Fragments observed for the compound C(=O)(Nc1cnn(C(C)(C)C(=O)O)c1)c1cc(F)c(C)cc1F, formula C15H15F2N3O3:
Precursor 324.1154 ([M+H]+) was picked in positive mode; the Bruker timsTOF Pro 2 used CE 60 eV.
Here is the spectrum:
101.020; 7 / 107.029; 5 <C7H4F+>
127.036; 54 <C7H5F2+> / 155.031; 100 <C8H5F2O+>
166.047; 3
